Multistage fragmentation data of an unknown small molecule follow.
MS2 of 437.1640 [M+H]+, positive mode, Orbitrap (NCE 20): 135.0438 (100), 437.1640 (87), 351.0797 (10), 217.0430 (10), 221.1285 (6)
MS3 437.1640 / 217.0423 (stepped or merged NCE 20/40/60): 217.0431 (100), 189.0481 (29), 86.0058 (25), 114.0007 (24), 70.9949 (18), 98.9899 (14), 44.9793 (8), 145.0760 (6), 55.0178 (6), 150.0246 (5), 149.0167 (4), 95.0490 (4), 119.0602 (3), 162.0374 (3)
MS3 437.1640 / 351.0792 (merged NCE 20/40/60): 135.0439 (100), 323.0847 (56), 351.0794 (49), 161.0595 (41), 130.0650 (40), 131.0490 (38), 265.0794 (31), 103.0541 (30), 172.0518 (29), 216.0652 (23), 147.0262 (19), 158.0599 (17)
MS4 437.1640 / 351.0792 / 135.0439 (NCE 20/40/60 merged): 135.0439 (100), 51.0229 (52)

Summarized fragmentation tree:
C23H25N4O3S+, minus C12H16N2O2 gives C11H9N2OS+
FORMULA: C23H24N4O3S
SMILES: O=C(Cc1csc(Nc2ccccc2)n1)N1CCN(Cc2ccc3c(c2)OCO3)CC1
